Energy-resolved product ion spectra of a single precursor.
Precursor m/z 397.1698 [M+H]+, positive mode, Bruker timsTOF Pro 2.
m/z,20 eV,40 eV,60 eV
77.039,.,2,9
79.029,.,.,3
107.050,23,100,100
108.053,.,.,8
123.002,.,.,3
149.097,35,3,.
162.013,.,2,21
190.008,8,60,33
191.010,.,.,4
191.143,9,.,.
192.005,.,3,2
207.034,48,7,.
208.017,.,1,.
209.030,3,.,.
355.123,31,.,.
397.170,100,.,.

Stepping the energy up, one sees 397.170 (C21H25N4O2S+) lose its lead to 107.050 (C7H7O+).
FORMULA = C21H24N4O2S
SMILES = CC(CCc1ccc(OC(C)C)cc1)NC(=O)c1csc(-c2ncccn2)n1
